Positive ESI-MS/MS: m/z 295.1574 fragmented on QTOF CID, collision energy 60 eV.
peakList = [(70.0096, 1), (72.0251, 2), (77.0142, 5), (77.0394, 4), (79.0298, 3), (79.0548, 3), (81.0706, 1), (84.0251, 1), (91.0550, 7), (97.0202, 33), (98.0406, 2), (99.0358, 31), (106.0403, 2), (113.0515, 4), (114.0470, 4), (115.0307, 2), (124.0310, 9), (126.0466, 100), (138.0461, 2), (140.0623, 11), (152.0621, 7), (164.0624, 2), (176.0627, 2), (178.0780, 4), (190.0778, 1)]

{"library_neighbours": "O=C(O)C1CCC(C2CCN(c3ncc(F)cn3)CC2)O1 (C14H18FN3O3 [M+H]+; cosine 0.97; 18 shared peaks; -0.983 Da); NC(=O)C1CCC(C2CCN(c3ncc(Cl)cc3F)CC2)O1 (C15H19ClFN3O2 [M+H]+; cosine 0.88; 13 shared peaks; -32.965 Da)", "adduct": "[M+H]+", "candidate_formulas": "C13H26O5S (+0.1 ppm), C14H19FN4O2 (+3.1 ppm), C14H27FOS2 (+4.7 ppm); 19 CHNOPSFCl formulas within 10 ppm", "formula": "C14H19FN4O2", "smiles": "NC(=O)C1CCC(C2CCN(c3ncc(F)cn3)CC2)O1"}
